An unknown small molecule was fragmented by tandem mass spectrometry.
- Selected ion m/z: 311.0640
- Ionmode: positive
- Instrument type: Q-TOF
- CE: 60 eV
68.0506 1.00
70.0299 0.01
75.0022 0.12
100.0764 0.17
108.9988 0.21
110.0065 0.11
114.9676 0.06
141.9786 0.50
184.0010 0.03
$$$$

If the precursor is [M+H]+, then M = 311.0640 - 1.0073 = 310.0567 Da.
81 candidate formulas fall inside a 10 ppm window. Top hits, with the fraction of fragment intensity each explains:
C9H15FN4O3S2 -0.8 ppm, 100%
C10H19N2O3PS2 -2.4 ppm, 100%
C12H14N4O2S2 +2.9 ppm, 100%
Parsimony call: C12H14N4O2S2 (+2.9 ppm, RDBE 8) beats C9H15FN4O3S2, which covers the fragments equally but needs more heteroatom kinds.
Product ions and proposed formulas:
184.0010 C6H6N3S2+, loss of C6H9NO2
100.0764 C5H10NO+, loss of C7H5N3OS2
68.0506 C4H6N+, loss of C8H9N3O2S2
Cleaved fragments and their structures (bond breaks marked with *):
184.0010 *Nc1nc(-c2cccs2)ns1
100.0764 *C1CC(OC)CN1
68.0506 *C1CNC(*)C1
Hence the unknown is COC1CNC(C(=O)Nc2nc(-c3cccs3)ns2)C1, corresponding to C12H14N4O2S2.
